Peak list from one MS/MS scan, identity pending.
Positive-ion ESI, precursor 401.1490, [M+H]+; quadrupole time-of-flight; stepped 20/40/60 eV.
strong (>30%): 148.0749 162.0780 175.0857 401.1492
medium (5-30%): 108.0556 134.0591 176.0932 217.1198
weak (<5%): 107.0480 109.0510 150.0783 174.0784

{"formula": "C19H21ClN6O2", "smiles": "Cc1cc(N2CCN(C(=O)COc3ccc(Cl)cc3C)CC2)n2ncnc2n1"}
